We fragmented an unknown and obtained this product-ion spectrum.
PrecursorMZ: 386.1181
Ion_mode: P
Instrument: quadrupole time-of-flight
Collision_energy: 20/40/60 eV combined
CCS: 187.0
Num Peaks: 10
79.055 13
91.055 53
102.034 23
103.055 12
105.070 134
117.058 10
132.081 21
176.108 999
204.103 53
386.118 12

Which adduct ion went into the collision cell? [M+H]+
Neutral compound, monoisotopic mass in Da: 385.1096
Major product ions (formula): 204.103 C12H14NO2+; 176.108 C11H14NO+; 91.055 C7H7+
Ion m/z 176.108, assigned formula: C11H14NO+
Which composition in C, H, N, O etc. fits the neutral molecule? C19H19N3O4S
Rings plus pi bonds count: 12
Output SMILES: N#Cc1cccc(S(=O)(=O)NC(C(=O)N2CCOCC2)c2ccccc2)c1
